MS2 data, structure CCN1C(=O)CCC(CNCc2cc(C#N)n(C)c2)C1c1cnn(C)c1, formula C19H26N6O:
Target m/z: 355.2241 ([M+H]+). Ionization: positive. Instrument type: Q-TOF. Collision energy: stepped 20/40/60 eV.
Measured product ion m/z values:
mz: 72.0440, int: 2 C3H6NO+
mz: 77.0398, int: 2 C6H5+
mz: 83.0605, int: 2 C4H7N2+
mz: 92.0508, int: 16 C6H6N+
mz: 94.0652, int: 3 C6H8N+
mz: 95.0617, int: 4 C5H7N2+
mz: 117.0454, int: 2 C7H5N2+
mz: 118.0512, int: 3 C7H6N2+
mz: 119.0605, int: 92 C7H7N2+
mz: 121.0771, int: 25 C7H9N2+
mz: 133.0780, int: 5 C8H9N2+
mz: 163.0870, int: 10 C9H11N2O+
mz: 190.0993, int: 3 C10H12N3O+
mz: 208.1451, int: 100 C11H18N3O+
mz: 220.1445, int: 11 C12H18N3O+
mz: 310.1647, int: 2
CCS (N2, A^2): 193.6
